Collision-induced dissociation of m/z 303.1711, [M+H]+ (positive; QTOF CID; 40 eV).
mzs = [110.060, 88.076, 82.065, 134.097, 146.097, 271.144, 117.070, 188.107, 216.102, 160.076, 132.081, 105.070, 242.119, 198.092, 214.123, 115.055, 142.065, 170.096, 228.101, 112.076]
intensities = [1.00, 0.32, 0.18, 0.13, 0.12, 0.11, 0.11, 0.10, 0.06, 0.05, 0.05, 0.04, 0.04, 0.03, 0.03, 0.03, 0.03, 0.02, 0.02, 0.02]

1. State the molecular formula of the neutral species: C17H22N2O3
2. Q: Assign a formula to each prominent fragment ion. 271.144 C16H19N2O2+; 188.107 C12H14NO+; 146.097 C10H12N+; 134.097 C9H12N+; 117.070 C9H9+; 110.060 C6H8NO+; 88.076 C4H10NO+; 82.065 C5H8N+
3. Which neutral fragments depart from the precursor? CH4O (methanol) to 271.144
4. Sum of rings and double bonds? 8
5. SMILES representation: COCCN1CC(C(=O)N2CCc3ccccc3C2)CC1=O
